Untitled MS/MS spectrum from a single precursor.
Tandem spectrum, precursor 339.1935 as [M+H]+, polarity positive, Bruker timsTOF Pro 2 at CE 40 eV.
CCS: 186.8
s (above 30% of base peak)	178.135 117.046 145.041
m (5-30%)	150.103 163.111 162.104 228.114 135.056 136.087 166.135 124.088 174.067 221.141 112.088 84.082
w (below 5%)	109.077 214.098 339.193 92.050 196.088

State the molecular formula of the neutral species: C18H22N6O
Putative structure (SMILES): Cc1nc(C(=O)N2CCCCC2c2n[nH]c(C(C)C)n2)ccc1C#N
